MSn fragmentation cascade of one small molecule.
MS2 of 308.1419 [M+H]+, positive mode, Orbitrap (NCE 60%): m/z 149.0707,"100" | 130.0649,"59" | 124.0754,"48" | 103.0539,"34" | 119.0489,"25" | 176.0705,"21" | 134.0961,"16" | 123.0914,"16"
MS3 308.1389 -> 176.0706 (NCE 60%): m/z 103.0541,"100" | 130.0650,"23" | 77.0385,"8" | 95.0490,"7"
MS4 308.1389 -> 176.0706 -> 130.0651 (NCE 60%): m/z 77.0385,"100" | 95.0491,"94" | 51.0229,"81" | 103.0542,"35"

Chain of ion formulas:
C15H22N3O2S+ -(C5H12N2S)-> C10H10NO2+ -(CH2O2)-> C9H8N+
1. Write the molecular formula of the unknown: C15H21N3O2S
2. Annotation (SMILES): Cc1nc(-c2c[nH]c(C(=O)NC(C)(C)C(C)(C)O)c2)cs1
